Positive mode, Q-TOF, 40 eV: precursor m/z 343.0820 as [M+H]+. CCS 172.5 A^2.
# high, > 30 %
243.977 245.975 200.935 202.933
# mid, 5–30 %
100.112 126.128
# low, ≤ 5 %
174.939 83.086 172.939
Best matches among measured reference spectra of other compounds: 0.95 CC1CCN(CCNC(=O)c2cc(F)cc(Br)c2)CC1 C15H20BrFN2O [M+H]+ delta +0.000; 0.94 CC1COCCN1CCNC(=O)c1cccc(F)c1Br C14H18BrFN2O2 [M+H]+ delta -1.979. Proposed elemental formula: C15H20BrFN2O. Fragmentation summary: 243.977 C9H8BrFNO+; 200.935 C7H3BrFO+; 100.112 C6H14N+. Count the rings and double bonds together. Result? 6. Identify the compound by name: 5-bromo-2-fluoro-N-[2-(3-methylpiperidin-1-yl)ethyl]benzamide. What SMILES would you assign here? CC1CCCN(CCNC(=O)c2cc(Br)ccc2F)C1.
